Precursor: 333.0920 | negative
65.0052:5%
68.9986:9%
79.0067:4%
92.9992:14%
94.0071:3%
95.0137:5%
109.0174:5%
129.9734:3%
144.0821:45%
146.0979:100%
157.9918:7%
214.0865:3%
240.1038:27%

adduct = [M-H]-
candidate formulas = C16H18N2O4S (+1.6 ppm), C13H25ClF2OS2 (-3.2 ppm), C12H18N2O9 (-5.8 ppm), C14H17F3N2O2S (+9.0 ppm); 87 CHNOPSFCl formulas within 10 ppm
formula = C16H18N2O4S
fragments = 240.1038 C15H14NO2-; 146.0979 C10H12N-; 144.0821 C10H10N-
smiles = CCc1cccc2c1N(C(=O)c1coc(S(=O)(=O)NC)c1)CC2
instrument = Bruker timsTOF Pro 2
collision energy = 40 eV
ccs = 186.3
